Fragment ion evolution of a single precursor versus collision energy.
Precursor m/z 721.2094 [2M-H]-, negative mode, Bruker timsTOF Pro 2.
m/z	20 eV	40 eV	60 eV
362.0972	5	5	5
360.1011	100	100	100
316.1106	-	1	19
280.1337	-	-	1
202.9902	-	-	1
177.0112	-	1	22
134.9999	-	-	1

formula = C19H20ClNO4
smiles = O=C(O)CCC1CCCN(C(=O)c2ccc(-c3ccccc3Cl)o2)C1
